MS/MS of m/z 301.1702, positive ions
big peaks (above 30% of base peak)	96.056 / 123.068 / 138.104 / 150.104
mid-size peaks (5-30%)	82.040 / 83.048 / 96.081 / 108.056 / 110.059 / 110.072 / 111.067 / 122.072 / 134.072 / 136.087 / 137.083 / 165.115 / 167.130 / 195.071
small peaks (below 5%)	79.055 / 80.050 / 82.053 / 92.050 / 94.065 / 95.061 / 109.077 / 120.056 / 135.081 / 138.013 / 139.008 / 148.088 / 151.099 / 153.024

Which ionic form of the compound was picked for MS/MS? [M+H]+
What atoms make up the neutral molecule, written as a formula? C13H24N4O2S
Main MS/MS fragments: 138.104 C7H12N3+, 123.068 C5H7N4+, 96.056 C4H6N3+
Tentative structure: CC(C)(C)CS(=O)(=O)NCc1nnc2n1CCCCC2
Instrument: Bruker timsTOF Pro 2
CE: 60 eV
